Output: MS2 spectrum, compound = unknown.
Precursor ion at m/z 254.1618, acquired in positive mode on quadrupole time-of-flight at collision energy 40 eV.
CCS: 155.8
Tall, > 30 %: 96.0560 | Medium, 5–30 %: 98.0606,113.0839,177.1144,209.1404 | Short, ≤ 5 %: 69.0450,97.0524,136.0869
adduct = [M+H]+
neutral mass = 253.1539
precursor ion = C11H20N5O2+
fragments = 209.1404 C10H17N4O+, 177.1144 C9H13N4+, 113.0839 C4H9N4+, 98.0606 C5H8NO+, 96.0560 C4H6N3+
formula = C11H19N5O2
rdbe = 5
smiles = COCC1(C(N)=O)CCCN1Cc1cnn(C)n1
